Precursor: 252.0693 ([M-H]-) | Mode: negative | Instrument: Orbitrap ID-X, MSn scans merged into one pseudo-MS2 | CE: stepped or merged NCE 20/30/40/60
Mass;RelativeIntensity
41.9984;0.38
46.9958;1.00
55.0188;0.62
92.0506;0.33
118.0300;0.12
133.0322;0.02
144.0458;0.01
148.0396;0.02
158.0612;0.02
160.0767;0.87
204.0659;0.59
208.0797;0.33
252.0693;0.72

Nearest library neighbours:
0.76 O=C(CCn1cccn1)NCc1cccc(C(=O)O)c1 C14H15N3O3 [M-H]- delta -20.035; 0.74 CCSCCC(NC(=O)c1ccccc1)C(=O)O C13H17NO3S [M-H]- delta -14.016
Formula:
C12H15NO3S
Losses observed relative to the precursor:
CO2 (carbon dioxide) to 208.0797; CH4S (methanethiol) to 204.0659
Best-matching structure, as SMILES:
CSCC(C)C(=O)Nc1ccc(C(=O)O)cc1
